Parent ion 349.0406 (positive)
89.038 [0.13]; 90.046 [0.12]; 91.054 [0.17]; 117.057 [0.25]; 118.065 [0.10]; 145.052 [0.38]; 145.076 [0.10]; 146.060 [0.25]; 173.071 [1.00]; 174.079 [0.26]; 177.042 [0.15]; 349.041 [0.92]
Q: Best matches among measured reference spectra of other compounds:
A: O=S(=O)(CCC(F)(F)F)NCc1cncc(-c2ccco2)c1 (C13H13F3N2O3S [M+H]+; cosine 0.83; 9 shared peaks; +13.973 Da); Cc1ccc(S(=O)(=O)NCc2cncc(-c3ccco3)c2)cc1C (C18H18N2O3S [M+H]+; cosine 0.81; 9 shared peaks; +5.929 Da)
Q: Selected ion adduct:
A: [M+H]+
Q: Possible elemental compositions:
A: C16H13ClN2O3S (-0.6 ppm), C16H10ClF5O (-2.0 ppm), C10H8N10OS2 (+2.7 ppm), C10H13F4N2O3PS (+3.6 ppm), C18H14Cl2O3 (+3.8 ppm); 67 CHNOPSFCl formulas within 5 ppm
Q: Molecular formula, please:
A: C16H13ClN2O3S
Q: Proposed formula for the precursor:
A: C16H14ClN2O3S+
Q: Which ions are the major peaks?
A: 174.079 C10H10N2O+, 173.071 C10H9N2O+, 146.060 C9H8NO+, 145.076 C9H9N2+, 118.065 C8H8N+, 117.057 C8H7N+
Q: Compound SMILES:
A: O=S(=O)(NCc1cncc(-c2ccco2)c1)c1ccccc1Cl
Q: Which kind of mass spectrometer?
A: Orbitrap ID-X, MSn scans merged into one pseudo-MS2
Q: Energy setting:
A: stepped or merged NCE 20/40/45/60
